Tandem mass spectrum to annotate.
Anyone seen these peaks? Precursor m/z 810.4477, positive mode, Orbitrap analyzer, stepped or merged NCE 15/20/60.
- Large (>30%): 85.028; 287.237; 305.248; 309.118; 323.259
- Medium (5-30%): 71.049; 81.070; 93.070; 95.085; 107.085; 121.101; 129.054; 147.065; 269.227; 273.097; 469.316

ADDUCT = [M+NH4]+
NEUTRAL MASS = 792.4144
PRECURSOR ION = C38H68NO17+
FRAGMENTS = 323.259 C20H35O3+, 309.118 C12H21O9+, 305.248 C20H33O2+, 287.237 C20H31O+, 85.028 C4H5O2+
FORMULA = C38H64O17
GROUPS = alcohol; glycoside
SMILES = CC1OC(OC2C(CO)OC(OC3CCC4(C)C5CCC(C)(C(CO)OC6OC(CO)C(O)C(O)C6O)CC5=CCC4C3(C)C)C(O)C2O)C(O)C(O)C1O
